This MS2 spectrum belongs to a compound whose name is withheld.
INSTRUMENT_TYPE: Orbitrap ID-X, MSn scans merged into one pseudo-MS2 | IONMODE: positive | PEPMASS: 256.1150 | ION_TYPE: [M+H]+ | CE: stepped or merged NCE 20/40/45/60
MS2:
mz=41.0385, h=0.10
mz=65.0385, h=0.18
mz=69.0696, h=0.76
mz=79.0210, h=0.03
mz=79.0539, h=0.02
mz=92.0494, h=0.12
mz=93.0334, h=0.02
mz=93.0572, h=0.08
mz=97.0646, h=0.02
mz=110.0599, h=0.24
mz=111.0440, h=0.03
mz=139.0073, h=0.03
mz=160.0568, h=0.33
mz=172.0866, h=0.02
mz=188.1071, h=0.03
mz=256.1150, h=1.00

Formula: C13H15F2NO2
Smiles: O=C(Nc1ccc(OC(F)F)cc1)C1CCCC1
